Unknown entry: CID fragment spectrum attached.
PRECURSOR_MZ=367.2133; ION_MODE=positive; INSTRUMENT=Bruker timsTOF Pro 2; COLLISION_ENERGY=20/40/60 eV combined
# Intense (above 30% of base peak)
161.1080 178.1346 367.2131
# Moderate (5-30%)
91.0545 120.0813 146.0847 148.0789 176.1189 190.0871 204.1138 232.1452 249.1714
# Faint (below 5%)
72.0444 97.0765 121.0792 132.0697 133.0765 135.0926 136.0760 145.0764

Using [M+H]+, the arithmetic 367.2133 - 1.0073 gives 366.2060 Da for M.
Formula: C21H26N4O2, +1.2 ppm, RDBE 11 (one of 42 candidates at 10 ppm).
Identify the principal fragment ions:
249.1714 C13H21N4O+, loss of C8H6O
232.1452 C13H18N3O+, loss of C8H9NO
190.0871 C11H12NO2+, loss of C10H15N3
178.1346 C10H16N3+, loss of C11H11NO2
176.1189 C10H14N3+, loss of C11H13NO2
161.1080 C10H13N2+, loss of C11H14N2O2
146.0847 C9H10N2+, loss of C12H17N2O2
120.0813 C8H10N+, loss of C13H17N3O2
91.0545 C7H7+, loss of C14H20N4O2; benzyl/tropylium
Candidate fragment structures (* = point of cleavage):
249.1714 *NCCC(=O)N1CCC(c2nccc(C)n2)CC1
232.1452 *CCC(=O)N1CCC(c2nccc(C)n2)CC1
190.0871 *C(=O)CCNC(=O)Cc1ccccc1
178.1346 *N1CCC(c2nccc(C)n2)CC1
Solution: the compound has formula C21H26N4O2 and SMILES Cc1ccnc(C2CCN(C(=O)CCNC(=O)Cc3ccccc3)CC2)n1.
